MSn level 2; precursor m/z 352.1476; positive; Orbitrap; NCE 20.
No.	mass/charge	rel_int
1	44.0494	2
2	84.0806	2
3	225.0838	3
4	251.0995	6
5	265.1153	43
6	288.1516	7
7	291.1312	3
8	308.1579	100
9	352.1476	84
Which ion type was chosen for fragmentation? [M+H]+. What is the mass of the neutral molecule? 351.1394. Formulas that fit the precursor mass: C11H25Cl2F2N5O (-0.3 ppm), C17H19F2N3O3 (+2.5 ppm), C11H21N5O8 (+3.7 ppm); 33 CHNOPSFCl formulas within 5 ppm. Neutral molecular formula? C17H19F2N3O3. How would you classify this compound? Organoheterocyclic compounds > Quinolines and derivatives > Quinoline carboxylic acids. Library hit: lomefloxacin. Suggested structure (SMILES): CCn1cc(C(=O)O)c(=O)c2cc(F)c(N3CCNC(C)C3)c(F)c21.
